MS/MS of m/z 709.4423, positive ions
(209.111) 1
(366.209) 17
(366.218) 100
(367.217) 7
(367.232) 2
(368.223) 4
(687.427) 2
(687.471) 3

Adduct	[2M+Na]+
Formula	C20H29N3O2
Instrument	Bruker timsTOF Pro 2
Collision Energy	20 eV
Ccs	282.9
